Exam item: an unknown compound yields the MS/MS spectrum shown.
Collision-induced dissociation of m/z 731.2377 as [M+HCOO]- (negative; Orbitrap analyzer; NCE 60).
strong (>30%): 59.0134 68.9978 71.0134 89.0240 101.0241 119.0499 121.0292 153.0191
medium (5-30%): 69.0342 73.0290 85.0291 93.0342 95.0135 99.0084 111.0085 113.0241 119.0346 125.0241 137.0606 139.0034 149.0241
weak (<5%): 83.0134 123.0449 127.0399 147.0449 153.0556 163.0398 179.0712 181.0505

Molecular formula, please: C31H42O17. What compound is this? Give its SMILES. CC=C1C(OC2OC(CO)C(O)C(O)C2O)OC=C(C(=O)OC)C1CC(=O)OCC1OC(OCCc2ccc(O)cc2)C(O)C(O)C1O. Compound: Nuezhenide.
